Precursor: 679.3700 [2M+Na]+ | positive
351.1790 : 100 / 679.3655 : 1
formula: C18H24N4O2
fragments: 351.1790 C18H24N4NaO2+
instrument: Bruker timsTOF Pro 2
collision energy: 20 eV
ccs: 251.9
